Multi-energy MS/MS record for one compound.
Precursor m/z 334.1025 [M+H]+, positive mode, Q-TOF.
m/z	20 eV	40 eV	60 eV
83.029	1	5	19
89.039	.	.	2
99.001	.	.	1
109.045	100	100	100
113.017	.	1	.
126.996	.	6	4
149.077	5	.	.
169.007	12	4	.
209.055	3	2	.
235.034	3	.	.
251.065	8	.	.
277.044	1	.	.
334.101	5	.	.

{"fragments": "169.007 C6H5N2O2S+; 109.045 C7H6F+", "formula": "C16H16FN3O2S", "smiles": "CC(=O)Nc1nc(C(=O)N(Cc2ccc(F)cc2)C2CC2)cs1"}
